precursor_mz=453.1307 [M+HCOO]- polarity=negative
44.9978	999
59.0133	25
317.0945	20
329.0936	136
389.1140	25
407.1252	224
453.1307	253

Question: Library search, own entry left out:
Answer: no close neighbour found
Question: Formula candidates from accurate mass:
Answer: C13H22F2N8OS2 (-0.3 ppm), C17H21ClN6O4 (+3.0 ppm), C16H26F5O2PS (+3.4 ppm), C21H25ClO6 (-3.6 ppm), C12H27ClFN4O6P (-3.9 ppm); 93 CHNOPSFCl formulas within 5 ppm
Question: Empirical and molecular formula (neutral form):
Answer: C21H25ClO6
Question: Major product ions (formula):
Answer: 407.1252 C21H24ClO6-, 329.0936 C19H18ClO3-
Question: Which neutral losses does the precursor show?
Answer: CH2O2 (formic acid from the adduct) to 407.1252
Question: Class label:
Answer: Organooxygen compounds / Carbohydrates and carbohydrate conjugates
Question: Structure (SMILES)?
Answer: CCOc1ccc(Cc2cc(C3OC(CO)C(O)C(O)C3O)ccc2Cl)cc1
Question: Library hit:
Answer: Dapagliflozin
Question: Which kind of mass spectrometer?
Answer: Orbitrap ID-X
Question: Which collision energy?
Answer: stepped or merged NCE 15/20/60
